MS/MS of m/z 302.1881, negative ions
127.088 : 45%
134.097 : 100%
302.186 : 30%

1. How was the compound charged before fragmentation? [M-H]-
2. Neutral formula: C17H25N3O2
3. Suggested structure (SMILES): Cc1cc(C)c(NCC(=O)N(C)CC(=O)NC2CC2)c(C)c1
4. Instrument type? Bruker timsTOF Pro 2
5. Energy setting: 20 eV
6. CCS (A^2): 179.9
